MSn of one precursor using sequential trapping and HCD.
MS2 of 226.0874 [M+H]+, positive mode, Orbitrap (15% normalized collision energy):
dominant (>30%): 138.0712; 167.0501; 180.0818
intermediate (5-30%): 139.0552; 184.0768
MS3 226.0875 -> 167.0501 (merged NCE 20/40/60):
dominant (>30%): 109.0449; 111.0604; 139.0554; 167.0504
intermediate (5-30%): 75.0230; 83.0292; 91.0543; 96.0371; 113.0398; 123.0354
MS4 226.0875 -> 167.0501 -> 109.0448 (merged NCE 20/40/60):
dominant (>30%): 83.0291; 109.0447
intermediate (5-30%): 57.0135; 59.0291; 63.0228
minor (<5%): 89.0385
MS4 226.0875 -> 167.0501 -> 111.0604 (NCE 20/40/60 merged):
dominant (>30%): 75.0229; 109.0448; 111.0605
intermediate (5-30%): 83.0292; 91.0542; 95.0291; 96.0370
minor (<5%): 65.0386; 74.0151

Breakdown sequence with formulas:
C11H13FNO3+ -(C2H5NO)-> C9H8FO2+ -(C2H2O2)-> C7H6F+
C11H13FNO3+ -(C2H5NO)-> C9H8FO2+ -(C2O2)-> C7H8F+
FORMULA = C11H12FNO3
SMILES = CC(=O)NC(C(=O)O)c1ccc(F)c(C)c1
NAME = 2-acetamido-2-(4-fluoro-3-methylphenyl)acetic acid
